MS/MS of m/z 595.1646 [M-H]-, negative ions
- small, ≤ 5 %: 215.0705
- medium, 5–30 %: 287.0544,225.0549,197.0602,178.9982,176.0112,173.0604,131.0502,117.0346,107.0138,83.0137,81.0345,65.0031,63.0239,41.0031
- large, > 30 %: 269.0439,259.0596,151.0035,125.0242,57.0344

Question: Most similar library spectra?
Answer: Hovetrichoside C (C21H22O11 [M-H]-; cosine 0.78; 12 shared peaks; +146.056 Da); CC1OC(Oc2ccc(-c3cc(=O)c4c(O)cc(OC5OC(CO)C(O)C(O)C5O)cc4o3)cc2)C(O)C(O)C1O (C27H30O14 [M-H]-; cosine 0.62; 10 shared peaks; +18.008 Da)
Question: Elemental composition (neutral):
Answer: C27H32O15
Question: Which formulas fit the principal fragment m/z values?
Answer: 269.0439 C15H9O5-; 259.0596 C14H11O5-; 151.0035 C7H3O4-; 125.0242 C6H5O3-; 117.0346 C8H5O-; 65.0031 C4HO-; 57.0344 C3H5O-; 41.0031 C2HO-
Question: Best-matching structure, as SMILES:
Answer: CC1OC(OCC2OC(Oc3cc(O)cc4c3C(=O)C(O)(Cc3ccc(O)cc3)O4)C(O)C(O)C2O)C(O)C(O)C1O
Question: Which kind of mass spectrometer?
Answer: Orbitrap ID-X, MSn scans merged into one pseudo-MS2
Question: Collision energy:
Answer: NCE 20/40/45/60 merged
